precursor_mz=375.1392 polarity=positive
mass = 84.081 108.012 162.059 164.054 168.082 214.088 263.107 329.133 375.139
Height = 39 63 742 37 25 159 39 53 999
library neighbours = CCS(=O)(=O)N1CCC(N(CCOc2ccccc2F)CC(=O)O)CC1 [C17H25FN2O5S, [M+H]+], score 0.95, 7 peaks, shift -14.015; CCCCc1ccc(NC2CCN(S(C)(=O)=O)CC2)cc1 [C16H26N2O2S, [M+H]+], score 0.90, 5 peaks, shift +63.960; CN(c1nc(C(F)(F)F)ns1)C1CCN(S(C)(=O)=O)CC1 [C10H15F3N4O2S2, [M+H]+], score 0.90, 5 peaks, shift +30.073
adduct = [M+H]+
formula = C16H23FN2O5S
fragments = 214.088 C10H13FNO3+; 162.059 C6H12NO2S+; 108.012 C2H6NO2S+
smiles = CS(=O)(=O)N1CCC(N(CCOc2ccc(F)cc2)CC(=O)O)CC1
instrument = Bruker timsTOF Pro 2
collision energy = 20 eV
ccs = 187.2
